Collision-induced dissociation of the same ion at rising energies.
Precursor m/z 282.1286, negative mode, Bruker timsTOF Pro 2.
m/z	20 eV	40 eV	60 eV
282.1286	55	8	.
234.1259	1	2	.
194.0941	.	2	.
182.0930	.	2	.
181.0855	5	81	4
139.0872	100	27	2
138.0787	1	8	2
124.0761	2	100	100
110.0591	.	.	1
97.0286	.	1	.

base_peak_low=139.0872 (C7H11N2O-); base_peak_high=124.0761 (C7H10NO-)
Question: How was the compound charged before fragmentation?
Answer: [M-H]-
Question: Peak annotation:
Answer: 181.0855 C8H11N3O2-; 139.0872 C7H11N2O-; 124.0761 C7H10NO-
Question: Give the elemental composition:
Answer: C13H21N3O2S
Question: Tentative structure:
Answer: CSC1(CNC(=O)Nc2cc(C(C)(C)C)on2)CC1
